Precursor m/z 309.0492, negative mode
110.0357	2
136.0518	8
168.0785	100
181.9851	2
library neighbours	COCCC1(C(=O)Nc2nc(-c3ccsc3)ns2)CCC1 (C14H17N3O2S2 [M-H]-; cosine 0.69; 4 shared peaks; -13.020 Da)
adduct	[M-H]-
candidate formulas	C12H14N4O2S2 (+2.1 ppm), C9H7FN8O4 (-3.1 ppm), C9H16Cl2N6S (+9.9 ppm); 81 CHNOPSFCl formulas within 10 ppm
formula	C12H14N4O2S2
smiles	COC1CNC(C(=O)Nc2nc(-c3cccs3)ns2)C1
instrument	Bruker timsTOF Pro 2
collision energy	40 eV
ccs	173.3
